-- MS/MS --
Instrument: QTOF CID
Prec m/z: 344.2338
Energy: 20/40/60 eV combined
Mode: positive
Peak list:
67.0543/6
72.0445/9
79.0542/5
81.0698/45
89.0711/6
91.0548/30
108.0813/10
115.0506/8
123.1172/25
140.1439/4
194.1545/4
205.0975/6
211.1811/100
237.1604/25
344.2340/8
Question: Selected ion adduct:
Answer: [M+H]+
Question: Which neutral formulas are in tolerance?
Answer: C20H29N3O2 (+1.6 ppm), C10H27F2N9O2 (+2.8 ppm), C15H29F4N3O (+5.4 ppm); 21 CHNOPSFCl formulas within 10 ppm
Question: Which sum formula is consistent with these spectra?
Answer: C20H29N3O2
Question: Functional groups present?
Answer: amide, urea, benzene ring
Question: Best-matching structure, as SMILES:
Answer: CC(NC(=O)CCNC(=O)NCc1ccccc1)C1CC2CCC1C2
